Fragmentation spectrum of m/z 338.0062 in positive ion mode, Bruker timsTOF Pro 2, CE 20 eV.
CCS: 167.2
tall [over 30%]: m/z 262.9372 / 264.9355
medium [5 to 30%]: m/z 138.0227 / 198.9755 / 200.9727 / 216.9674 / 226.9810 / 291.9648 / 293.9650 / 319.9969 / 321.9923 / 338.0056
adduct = [M+H]+
neutral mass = 336.9983
formula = C11H16BrNO4S
smiles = CCOc1cc(S(=O)(=O)NCCCO)ccc1Br
